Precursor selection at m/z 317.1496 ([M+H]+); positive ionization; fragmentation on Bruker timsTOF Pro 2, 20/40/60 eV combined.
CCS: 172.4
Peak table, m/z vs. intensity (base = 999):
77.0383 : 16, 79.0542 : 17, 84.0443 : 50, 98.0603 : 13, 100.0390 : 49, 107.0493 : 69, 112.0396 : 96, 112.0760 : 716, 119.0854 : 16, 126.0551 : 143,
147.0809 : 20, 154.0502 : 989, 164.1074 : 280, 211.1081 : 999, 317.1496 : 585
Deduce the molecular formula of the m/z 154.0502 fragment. C7H8NO3+
Elemental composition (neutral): C17H20N2O4
Which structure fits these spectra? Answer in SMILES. CC1CN(C(=O)CCN2C(=O)CCC2=O)Cc2ccccc2O1
